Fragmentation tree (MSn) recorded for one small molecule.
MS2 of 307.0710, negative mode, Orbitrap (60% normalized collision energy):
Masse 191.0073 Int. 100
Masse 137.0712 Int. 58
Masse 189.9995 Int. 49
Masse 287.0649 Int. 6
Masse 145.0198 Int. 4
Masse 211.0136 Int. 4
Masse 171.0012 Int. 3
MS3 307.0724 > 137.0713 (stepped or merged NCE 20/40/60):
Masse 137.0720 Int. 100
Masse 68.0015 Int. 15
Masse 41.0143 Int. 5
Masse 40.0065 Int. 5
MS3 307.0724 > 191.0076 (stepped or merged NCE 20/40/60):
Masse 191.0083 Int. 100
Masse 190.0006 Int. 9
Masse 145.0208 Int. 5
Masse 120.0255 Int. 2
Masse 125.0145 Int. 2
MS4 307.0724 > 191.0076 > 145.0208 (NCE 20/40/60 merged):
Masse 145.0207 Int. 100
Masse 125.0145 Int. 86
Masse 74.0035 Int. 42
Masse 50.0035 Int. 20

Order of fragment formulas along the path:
C15H13F2N2OS- -(C6H9FO)-> C9H4FN2S- -(CH2S)-> C8H2FN2-
ADDUCT	[M-H]-
FORMULA	C15H14F2N2OS
SMILES	O=C(Nc1nc(-c2ccc(F)cc2F)cs1)C1CCCC1
